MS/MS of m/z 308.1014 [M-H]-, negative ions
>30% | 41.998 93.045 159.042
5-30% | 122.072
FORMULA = C15H14F3N3O
DIAGNOSTIC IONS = 41.998 = cyanate
SMILES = O=C(Cc1cccc(C(F)(F)F)c1)N1CCc2nc[nH]c2C1
NAME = 1-{1H,4H,5H,6H,7H-IMIDAZO[4,5-C]PYRIDIN-5-YL}-2-[3-(TRIFLUOROMETHYL)PHENYL]ETHAN-1-ONE
INSTRUMENT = Orbitrap ID-X
COLLISION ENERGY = NCE 60%
